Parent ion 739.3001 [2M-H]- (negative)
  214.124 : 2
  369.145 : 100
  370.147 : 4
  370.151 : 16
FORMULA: C20H22N2O5
SMILES: O=C(NC(Cc1ccccc1)C(=O)N1CCCC(C(=O)O)C1)c1ccco1
NAME: 1-{2-[(furan-2-yl)formamido]-3-phenylpropanoyl}piperidine-3-carboxylic acid
INSTRUMENT: Bruker timsTOF Pro 2
COLLISION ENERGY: 20 eV
CCS: 264.2
